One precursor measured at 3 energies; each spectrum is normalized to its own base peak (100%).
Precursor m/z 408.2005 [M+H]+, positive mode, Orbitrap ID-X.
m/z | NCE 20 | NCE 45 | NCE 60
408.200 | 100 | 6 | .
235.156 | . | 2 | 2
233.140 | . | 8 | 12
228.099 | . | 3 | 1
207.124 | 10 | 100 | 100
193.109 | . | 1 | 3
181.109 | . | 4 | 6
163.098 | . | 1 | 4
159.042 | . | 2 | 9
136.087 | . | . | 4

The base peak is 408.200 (C20H25F3N5O+) when the collision energy is low and 207.124 (C10H15N4O+) when it is high.
formula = C20H24F3N5O
smiles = FC(F)(F)c1cccc(CN2CCN(c3nccc(N4CCOCC4)n3)CC2)c1
name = 4-[2-(4-{[3-(trifluoromethyl)phenyl]methyl}piperazin-1-yl)pyrimidin-4-yl]morpholine
